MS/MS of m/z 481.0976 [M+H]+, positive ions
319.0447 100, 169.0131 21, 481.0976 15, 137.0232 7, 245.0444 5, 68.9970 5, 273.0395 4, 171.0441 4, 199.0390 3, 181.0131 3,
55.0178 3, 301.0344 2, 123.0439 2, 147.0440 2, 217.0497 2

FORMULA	C21H20O13
CLASS	Flavonoids
SMILES	Oc1cc(-c2oc3c(OC4OC(CO)C(O)C(O)C4O)c(O)cc(O)c3c(=O)c2O)ccc1O
NAME	Gossypin
MAIN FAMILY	Crassulaceae
INSTRUMENT	Orbitrap ID-X, MSn scans merged into one pseudo-MS2
COLLISION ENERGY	stepped or merged NCE 20/30/40/60
